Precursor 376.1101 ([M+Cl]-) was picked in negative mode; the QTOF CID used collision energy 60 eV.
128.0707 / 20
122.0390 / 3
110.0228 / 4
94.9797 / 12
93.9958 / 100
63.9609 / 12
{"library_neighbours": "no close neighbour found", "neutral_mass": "341.1409", "formula": "C15H23N3O4S", "fragments": "110.0228 C5H4NO2-, 93.9958 CH4NO2S-, 63.9609 O2S-", "smiles": "N(Cc1ccc(C(=O)NC2CC2C2CCNCC2)o1)S(C)(=O)=O"}
